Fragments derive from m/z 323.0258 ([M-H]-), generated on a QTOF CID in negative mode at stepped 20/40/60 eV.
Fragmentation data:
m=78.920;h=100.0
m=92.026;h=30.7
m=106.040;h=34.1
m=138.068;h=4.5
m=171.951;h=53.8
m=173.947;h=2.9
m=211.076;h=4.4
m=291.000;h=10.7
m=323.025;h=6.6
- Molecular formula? C11H13BrN6O
- Fragment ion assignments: 291.000 C10H8BrN6-, 211.076 C10H7N6-, 171.951 C4H3BrN3-, 138.068 C6H8N3O-, 106.040 C5H4N3-, 92.026 C4H2N3-, 78.920 Br-
- Rings/DBs: 8
- Molecular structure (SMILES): COC1CC(c2ncn[nH]2)N(c2ncncc2Br)C1
